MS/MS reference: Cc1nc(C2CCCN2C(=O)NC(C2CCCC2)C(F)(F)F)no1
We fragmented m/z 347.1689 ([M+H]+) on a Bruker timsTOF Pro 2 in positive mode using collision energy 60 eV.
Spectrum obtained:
tall: 70.0658 [C4H8N+]
medium: 68.0502 [C4H6N+] 78.0346 82.0531 [C4H6N2+] 95.0610 97.0401 [C4H5N2O+] 109.0452 [C7H6F+] 111.0609 [C7H8F+]
CCS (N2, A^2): 176.2
